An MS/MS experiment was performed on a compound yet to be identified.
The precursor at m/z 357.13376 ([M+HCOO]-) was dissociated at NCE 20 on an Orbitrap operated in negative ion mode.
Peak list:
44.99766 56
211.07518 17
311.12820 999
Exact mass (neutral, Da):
312.1353
Can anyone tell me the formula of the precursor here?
C15H22ClN4O4-
What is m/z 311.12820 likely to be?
C14H20ClN4O2-
Losses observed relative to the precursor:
CH2O2 (formic acid from the adduct) to 311.12820
Neutral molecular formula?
C14H21ClN4O2
Groups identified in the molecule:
carbamate; piperidine; pyrimidine; aryl chloride
Report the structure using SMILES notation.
CC(C)(C)OC(=O)N1CCC(Nc2cc(Cl)ncn2)CC1
